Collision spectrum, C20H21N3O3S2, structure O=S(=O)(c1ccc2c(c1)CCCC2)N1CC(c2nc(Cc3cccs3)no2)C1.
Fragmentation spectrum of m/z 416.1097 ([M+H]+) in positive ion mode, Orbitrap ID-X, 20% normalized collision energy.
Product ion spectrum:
55.0175 (43), 79.0208 (45), 97.0103 (999, C5H5S+), 139.0322 (442, C6H7N2S+), 159.0916 (55), 192.0351 (100, C9H8N2OS+), 193.0430 (831, C9H9N2OS+), 195.0475 (299, C10H11O2S+), 205.0430 (79, C10H9N2OS+), 221.0617 (89, C10H11N3OS+), 224.0739 (45, C11H14NO2S+), 416.1109 (179, C20H22N3O3S2+)
